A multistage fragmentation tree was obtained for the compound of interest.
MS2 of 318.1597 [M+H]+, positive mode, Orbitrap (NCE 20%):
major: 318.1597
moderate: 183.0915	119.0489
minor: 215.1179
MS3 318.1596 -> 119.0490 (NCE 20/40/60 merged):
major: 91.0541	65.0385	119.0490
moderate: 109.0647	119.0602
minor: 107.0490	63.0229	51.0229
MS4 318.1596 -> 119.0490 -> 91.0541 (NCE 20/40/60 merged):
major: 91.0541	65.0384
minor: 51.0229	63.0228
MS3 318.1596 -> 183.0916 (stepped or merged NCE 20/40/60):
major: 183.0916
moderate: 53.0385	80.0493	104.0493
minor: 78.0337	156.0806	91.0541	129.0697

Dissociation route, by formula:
C20H20N3O+ -(C12H13N3)-> C8H7O+ -(CO)-> C7H7+
C20H20N3O+ -(C8H9NO)-> C12H11N2+
1. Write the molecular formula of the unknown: C20H19N3O
2. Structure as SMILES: Cc1ccccc1C(=O)NCCc1cnc(-c2ccccc2)nc1
